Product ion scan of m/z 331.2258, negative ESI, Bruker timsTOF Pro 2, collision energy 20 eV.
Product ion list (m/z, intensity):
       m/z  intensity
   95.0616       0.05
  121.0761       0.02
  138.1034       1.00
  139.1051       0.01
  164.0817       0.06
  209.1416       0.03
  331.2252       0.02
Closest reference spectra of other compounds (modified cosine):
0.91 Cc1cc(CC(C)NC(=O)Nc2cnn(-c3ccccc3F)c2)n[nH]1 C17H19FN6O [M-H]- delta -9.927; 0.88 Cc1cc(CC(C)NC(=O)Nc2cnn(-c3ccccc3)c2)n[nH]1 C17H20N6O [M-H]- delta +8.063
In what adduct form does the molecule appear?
[M-H]-
What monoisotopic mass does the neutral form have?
332.2325
Possible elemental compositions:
C17H28N6O (+1.9 ppm), C16H33ClN4O (-3.7 ppm), C22H30F2 (+4.6 ppm), C18H33FO4 (-9.7 ppm); 15 CHNOPSFCl formulas within 10 ppm
Neutral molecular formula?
C17H28N6O
Annotated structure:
CCc1nn(C)c(CC)c1CNC(=O)NC(C)Cc1cc(C)[nH]n1
